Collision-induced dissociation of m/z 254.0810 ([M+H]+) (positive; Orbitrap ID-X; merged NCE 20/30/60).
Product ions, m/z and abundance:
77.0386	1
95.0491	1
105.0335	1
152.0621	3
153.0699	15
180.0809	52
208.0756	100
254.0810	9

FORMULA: C15H11NO3
GROUPS: carboxylic acid; benzene ring
SMILES: O=C(O)Cc1cccc2oc(-c3ccccc3)nc12
